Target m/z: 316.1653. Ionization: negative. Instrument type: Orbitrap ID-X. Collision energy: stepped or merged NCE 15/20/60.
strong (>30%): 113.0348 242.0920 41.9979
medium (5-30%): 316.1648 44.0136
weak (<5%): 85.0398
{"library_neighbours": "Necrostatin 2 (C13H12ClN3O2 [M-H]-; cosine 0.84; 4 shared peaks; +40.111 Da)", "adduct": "[M-H]-", "formula": "C17H23N3O3", "rdbe": "8", "name": "Tert-butyl N-[2-(1H-indol-3-yl)-1-(methylcarbamoyl)ethyl]carbamate", "smiles": "CNC(=O)C(Cc1c[nH]c2ccccc12)NC(=O)OC(C)(C)C"}
